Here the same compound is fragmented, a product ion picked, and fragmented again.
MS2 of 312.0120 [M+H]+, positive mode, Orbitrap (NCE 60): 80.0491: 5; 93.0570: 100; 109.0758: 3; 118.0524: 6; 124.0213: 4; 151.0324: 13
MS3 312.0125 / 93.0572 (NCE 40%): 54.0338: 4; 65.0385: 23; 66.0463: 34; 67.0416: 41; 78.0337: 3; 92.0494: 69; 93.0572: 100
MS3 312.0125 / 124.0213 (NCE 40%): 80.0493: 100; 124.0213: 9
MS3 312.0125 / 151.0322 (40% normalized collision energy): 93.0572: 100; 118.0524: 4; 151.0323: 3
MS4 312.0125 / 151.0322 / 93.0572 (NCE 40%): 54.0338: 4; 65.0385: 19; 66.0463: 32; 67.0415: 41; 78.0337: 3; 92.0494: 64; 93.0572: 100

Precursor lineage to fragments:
C13H12Cl2N3S+, minus C7H5Cl2N2S gives C6H7N+
C13H12Cl2N3S+, minus C6H5Cl2N gives C7H7N2S+, minus CNS gives C6H7N+
Composition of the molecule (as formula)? C13H11Cl2N3S
Suggested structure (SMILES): S=C(NCc1ccncc1)Nc1ccc(Cl)cc1Cl
